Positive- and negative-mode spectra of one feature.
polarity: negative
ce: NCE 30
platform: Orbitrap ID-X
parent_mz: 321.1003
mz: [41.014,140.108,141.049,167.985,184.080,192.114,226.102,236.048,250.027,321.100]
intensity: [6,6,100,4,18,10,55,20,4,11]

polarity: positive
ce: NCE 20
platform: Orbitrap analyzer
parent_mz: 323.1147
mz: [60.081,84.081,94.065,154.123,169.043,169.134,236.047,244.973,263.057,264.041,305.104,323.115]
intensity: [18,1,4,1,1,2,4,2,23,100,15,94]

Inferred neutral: 322.1076 from 321.1003 as [M-H]-; 322.1074 from 323.1147 as [M+H]+
{"formula": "C12H17F3N4OS", "fragments": "from the [M+H]+ precursor, 305.104 C12H16F3N4S+; 264.041 C9H9F3N3OS+; 263.057 C9H10F3N4S+; 94.065 C6H8N+; 60.081 C3H10N+", "smiles": "CCCNC(=O)C1CCCN(c2nc(C(F)(F)F)ns2)C1"}
